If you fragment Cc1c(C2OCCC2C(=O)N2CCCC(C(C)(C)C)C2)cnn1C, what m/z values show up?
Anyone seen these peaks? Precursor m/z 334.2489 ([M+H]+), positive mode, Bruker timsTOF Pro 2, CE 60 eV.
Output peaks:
Intense: m/z 69.0702 81.0699 83.0857 84.0812 97.0766 98.0608 109.0766 123.0922 126.0920 126.1283
Moderate: m/z 86.0602 98.0964 112.0759 125.0712 135.0913 165.1021
